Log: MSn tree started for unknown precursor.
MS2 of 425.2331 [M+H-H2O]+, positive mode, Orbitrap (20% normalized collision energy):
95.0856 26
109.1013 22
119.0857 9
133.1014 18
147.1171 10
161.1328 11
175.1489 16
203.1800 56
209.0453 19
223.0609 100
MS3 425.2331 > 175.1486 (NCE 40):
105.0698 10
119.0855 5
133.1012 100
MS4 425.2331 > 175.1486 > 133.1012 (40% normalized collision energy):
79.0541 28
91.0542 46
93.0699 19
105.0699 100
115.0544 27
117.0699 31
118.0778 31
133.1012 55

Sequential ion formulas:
C26H33O5+ -(C13H14O5)-> C13H19+ -(C3H6)-> C10H13+
Q: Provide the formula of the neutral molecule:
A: C26H34O6
Q: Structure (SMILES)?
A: COc1cc2ccc(=O)oc2c(OC)c1OCC1C(C)=CCC2C(C)(C)C(O)CCC12C
Q: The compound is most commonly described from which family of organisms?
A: Asteraceae
